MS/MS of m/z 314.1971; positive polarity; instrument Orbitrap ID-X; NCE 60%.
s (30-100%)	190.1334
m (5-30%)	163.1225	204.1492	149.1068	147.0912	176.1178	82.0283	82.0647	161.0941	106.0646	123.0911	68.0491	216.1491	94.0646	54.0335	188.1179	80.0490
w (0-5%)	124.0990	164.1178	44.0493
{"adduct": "[M+H]+", "formula": "C17H23N5O", "smiles": "Cc1nc(C2CC2)nc(N2CCN(Cc3cocn3)CC2)c1C"}
